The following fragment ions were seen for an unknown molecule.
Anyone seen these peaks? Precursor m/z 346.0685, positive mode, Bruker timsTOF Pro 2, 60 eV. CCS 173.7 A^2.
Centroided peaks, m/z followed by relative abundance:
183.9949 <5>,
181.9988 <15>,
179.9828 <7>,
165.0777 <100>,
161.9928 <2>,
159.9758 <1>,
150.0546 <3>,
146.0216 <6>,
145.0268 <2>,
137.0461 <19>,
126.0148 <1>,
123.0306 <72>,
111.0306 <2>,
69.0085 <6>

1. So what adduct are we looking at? [M+H]+
2. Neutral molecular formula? C13H11ClF3N5O
3. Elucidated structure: O=C(Nc1nnc2n1CCCC2)c1ncc(C(F)(F)F)cc1Cl
